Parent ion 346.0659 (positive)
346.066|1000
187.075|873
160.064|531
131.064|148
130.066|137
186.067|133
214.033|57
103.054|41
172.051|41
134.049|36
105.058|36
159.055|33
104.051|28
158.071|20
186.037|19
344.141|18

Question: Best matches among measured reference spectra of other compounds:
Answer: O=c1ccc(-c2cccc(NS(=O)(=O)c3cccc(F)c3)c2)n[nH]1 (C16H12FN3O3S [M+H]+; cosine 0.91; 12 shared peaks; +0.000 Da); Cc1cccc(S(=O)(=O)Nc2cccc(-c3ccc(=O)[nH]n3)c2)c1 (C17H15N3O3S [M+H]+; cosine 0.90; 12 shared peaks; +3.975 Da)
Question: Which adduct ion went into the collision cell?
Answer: [M+H]+
Question: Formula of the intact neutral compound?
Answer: C16H12FN3O3S
Question: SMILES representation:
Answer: O=c1ccc(-c2cccc(NS(=O)(=O)c3ccccc3F)c2)n[nH]1
Question: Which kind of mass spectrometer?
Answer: Bruker timsTOF Pro 2
Question: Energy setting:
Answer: stepped 20/40/60 eV
Question: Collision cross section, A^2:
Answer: 177.1
